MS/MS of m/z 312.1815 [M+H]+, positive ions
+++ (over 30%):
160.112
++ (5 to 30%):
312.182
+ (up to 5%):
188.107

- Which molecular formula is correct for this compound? C17H21N5O
- Precursor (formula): C17H22N5O+
- Best-matching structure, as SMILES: C1C(n2cncn2)CN1C(=O)C1(c2ccc(N(C)C)cc2)CC1
- Instrument: Orbitrap ID-X
- Which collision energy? 15% (normalized)
